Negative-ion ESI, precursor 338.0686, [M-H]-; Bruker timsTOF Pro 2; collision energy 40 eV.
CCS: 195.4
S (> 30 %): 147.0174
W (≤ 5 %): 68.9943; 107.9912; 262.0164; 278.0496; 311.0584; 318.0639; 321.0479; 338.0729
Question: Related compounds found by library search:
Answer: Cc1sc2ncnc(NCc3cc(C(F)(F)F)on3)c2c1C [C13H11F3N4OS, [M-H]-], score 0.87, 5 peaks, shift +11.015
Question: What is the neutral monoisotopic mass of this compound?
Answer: 339.0766
Question: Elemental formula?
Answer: C14H12F3N5S
Question: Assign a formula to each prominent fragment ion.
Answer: 318.0639 C14H10F2N5S-, 147.0174 C5H2F3N2-
Question: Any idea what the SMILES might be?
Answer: CCc1nc(NCc2cnc(C(F)(F)F)nc2)c2ccsc2n1
